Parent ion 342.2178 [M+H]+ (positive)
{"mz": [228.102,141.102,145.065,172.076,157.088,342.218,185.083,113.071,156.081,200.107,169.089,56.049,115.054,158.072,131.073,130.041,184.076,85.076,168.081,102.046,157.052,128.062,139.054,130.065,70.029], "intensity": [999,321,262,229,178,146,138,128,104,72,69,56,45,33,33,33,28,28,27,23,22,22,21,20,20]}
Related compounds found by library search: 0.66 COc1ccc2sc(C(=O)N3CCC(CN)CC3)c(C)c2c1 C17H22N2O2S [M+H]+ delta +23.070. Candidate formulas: C11H29FN7O2P (+0.3 ppm), C20H27N3O2 (+0.6 ppm), C15H30F3N3S (-2.1 ppm), C18H32NO3P (-4.3 ppm), C15H27F4N3O (+4.4 ppm); 15 CHNOPSFCl formulas within 5 ppm. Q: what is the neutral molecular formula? C20H27N3O2. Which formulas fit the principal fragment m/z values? 228.102 C14H14NO2+, 185.083 C12H11NO+, 172.076 C11H10NO+, 157.088 C11H11N+, 141.102 C7H13N2O+. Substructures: amide, methoxy, tertiary amine, benzene ring. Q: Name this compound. 1-[1-ETHYL-4-(4-METHOXYPHENYL)-1H-PYRROLE-2-CARBONYL]-4-METHYL-1,4-DIAZEPANE. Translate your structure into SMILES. C(=O)(c1cc(-c2ccc(OC)cc2)cn1CC)N1CCCN(C)CC1. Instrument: Orbitrap ID-X, MSn scans merged into one pseudo-MS2. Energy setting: NCE 20/30/40/60 merged.
